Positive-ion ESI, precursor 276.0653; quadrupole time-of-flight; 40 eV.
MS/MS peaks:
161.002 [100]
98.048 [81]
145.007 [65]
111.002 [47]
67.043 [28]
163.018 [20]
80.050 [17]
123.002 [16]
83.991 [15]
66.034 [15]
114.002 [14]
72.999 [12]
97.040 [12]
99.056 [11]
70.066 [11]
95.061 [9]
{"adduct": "[M+H]+", "fragments": "163.018 C4H7N2O3S+, 161.002 C4H5N2O3S+, 145.007 C4H5N2O2S+, 98.048 C4H6N2O+, 67.043 C4H5N+", "formula": "C9H13N3O5S", "groups": "carboxylic acid, aniline nitrogen, sulfonamide", "smiles": "C=CCN(CC(=O)O)S(=O)(=O)c1c(N)noc1C", "name": "2-[N-(prop-2-en-1-yl)-3-amino-5-methyl-1,2-oxazole-4-sulfonamido]acetic acid"}
